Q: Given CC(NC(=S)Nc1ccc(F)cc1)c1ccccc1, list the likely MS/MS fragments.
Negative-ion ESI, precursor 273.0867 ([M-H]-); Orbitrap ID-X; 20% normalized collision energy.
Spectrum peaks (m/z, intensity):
MZ=110.0406; I=100; annotation=C6H5FN- | MZ=147.0141; I=6; annotation=C8H5NS- | MZ=162.0375; I=46; annotation=C9H8NS- | MZ=273.0858; I=16; annotation=C15H14FN2S-
